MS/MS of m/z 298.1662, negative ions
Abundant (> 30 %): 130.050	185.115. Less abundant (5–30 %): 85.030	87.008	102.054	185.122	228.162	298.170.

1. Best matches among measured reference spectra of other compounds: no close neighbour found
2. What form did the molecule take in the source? [M-H]-
3. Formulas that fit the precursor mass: C11H21F4N5 (+0.6 ppm), C15H25NO5 (+0.7 ppm), C16H21N5O (-3.8 ppm); 18 CHNOPSFCl formulas within 10 ppm
4. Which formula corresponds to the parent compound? C15H25NO5
5. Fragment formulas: 185.115 C10H17O3-, 130.050 C5H8NO3-, 102.054 C4H8NO2-, 87.008 C3H3O3-, 85.030 C4H5O2-
6. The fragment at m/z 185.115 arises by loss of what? C5H7NO2
7. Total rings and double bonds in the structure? 4
8. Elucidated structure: CCC(OC1CCCCC1)C(=O)N1CCOC(C(=O)O)C1
9. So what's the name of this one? 4-[2-(cyclohexyloxy)butanoyl]morpholine-2-carboxylic acid
10. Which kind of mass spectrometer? Bruker timsTOF Pro 2
11. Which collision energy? 40 eV
12. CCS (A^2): 170.3
